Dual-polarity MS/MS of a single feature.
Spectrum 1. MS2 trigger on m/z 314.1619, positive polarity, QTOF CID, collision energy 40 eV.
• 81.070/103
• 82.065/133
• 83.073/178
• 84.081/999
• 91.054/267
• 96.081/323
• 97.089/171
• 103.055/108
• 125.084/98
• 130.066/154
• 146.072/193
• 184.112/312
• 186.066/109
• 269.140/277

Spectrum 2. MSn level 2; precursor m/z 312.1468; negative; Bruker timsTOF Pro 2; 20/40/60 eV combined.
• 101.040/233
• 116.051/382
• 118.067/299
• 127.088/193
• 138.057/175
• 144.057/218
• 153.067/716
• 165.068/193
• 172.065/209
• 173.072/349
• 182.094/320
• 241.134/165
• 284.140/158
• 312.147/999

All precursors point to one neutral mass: 313.1546 from 314.1619 as [M+H]+; 313.1541 from 312.1468 as [M-H]-.
formula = C16H19N5O2
fragments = from the [M+H]+ precursor, 269.140 C15H17N4O+; 146.072 C8H8N3+; 96.081 C6H10N+; 84.081 C5H10N+; 83.073 C5H9N+
smiles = NC(=O)C1(NC(=O)Cn2cc(-c3ccccc3)nn2)CCCC1
name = 1-[2-(4-phenyl-1H-1,2,3-triazol-1-yl)acetamido]cyclopentane-1-carboxamide
